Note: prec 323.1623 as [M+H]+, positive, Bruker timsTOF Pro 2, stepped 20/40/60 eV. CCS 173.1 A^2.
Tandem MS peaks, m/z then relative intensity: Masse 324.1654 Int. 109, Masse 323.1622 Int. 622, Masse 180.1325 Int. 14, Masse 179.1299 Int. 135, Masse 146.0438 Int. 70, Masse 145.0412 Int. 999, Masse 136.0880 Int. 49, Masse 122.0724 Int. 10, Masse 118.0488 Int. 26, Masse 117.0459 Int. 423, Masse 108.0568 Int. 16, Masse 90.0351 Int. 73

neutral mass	322.1542
precursor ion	C17H19N6O+
fragments	179.1299 C9H15N4+, 145.0412 C8H5N2O+, 117.0459 C7H5N2+
formula	C17H18N6O
rdbe	12
groups	amide, benzene ring, imidazole
smiles	O=C(c1ccc2[nH]cnc2c1)N1CCCN(c2cccnn2)CC1
